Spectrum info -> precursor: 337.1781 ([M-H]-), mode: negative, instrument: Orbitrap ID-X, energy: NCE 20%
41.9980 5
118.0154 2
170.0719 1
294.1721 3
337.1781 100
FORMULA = C18H22N6O
SMILES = Cc1cccc(Nc2nc3nonc3nc2N2CCC(C)CC2)c1C
